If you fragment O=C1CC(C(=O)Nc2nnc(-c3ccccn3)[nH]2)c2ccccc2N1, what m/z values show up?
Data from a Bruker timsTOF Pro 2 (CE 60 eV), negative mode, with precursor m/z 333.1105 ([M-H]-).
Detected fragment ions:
Minor [up to 5%]: m/z 116.055, 187.049, 146.059
Moderate [5 to 30%]: m/z 116.049, 90.035
Major [over 30%]: m/z 160.063, 144.045, 186.041
Ion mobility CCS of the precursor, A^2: 183.4
